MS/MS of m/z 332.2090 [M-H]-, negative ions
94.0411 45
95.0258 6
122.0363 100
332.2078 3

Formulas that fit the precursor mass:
C17H27N5O2 (-0.6 ppm), C16H31NO6 (+3.4 ppm), C15H32N3O3P (-5.6 ppm), C15H26F3N5 (+6.7 ppm); 10 CHNOPSFCl formulas within 10 ppm
Empirical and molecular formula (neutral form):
C17H27N5O2
Which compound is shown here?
1-[(3aR,6aS)-5-[(oxan-2-yl)methyl]-octahydropyrrolo[3,4-c]pyrrol-2-yl]-3-(4H-1,2,4-triazol-3-yl)propan-1-one
Candidate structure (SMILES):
O=C(CCc1nnc[nH]1)N1CC2CN(CC3CCCCO3)CC2C1
MS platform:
Bruker timsTOF Pro 2
Which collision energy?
40 eV
CCS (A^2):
177.7
